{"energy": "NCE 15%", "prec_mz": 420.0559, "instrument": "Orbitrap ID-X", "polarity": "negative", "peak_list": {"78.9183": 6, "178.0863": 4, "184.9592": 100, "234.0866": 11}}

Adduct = [M-H]-
Neutral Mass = 421.0637
Formula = C18H20BrN3O4
Fragments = 78.9183 Br-
Rdbe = 10
Smiles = c1cc(OCC(=O)NN=C(C)CC(=O)NCc2ccco2)c(Br)cc1C
